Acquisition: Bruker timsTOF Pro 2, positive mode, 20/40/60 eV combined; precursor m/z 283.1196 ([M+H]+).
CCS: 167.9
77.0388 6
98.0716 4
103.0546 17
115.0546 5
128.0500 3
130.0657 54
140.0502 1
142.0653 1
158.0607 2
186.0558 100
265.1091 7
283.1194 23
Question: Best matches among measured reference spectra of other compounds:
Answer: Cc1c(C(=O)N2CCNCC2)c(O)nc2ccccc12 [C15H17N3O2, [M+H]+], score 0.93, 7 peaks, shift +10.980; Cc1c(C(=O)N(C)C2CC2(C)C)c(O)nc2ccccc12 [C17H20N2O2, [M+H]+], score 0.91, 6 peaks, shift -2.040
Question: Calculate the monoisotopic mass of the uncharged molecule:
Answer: 282.1117
Question: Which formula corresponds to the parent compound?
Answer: C15H14N4O2
Question: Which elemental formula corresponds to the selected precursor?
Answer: C15H15N4O2+
Question: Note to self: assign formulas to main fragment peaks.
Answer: 265.1091 C15H13N4O+, 186.0558 C11H8NO2+, 130.0657 C9H8N+, 98.0716 C4H8N3+, 77.0388 C6H5+
Question: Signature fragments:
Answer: 77.0388 = phenyl
Question: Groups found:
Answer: amide, benzene ring, pyridine, pyrazole
Question: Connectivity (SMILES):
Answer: Cc1c(C(=O)Nc2cnn(C)c2)c(O)nc2ccccc12
